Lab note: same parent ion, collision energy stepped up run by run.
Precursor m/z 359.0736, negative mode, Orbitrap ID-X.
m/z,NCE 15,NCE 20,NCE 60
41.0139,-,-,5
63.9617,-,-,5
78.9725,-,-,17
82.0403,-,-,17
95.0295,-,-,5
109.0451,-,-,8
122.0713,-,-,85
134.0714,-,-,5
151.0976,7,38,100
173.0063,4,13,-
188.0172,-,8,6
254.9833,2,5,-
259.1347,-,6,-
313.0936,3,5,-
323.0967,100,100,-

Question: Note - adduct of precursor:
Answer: [M+Cl]-
Question: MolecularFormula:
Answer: C14H17FN4O2S
Question: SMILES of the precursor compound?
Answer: Cc1nc(C2CCCN2S(=O)(=O)Cc2cccc(F)c2)n[nH]1
Question: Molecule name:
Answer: 3-{1-[(3-FLUOROPHENYL)METHANESULFONYL]PYRROLIDIN-2-YL}-5-METHYL-4H-1,2,4-TRIAZOLE
